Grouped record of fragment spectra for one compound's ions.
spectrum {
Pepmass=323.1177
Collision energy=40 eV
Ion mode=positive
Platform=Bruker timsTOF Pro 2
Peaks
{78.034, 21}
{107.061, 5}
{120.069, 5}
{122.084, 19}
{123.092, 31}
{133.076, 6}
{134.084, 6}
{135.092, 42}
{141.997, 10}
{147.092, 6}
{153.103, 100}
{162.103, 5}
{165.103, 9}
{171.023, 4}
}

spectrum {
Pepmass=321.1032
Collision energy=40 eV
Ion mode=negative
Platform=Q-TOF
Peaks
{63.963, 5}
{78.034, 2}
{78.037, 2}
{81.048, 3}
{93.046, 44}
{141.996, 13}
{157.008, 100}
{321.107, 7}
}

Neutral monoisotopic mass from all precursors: 322.1104 from 323.1177 as [M+H]+, 322.1105 from 321.1032 as [M-H]-.
{"formula": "C14H18N4O3S", "fragments": "from the [M-H]- precursor, 157.008 C5H5N2O2S-, 141.996 C5H4NO2S-, 93.046 C5H5N2-, 63.963 O2S-", "smiles": "Cn1ccnc1C1OCCC1CNS(=O)(=O)c1cccnc1"}
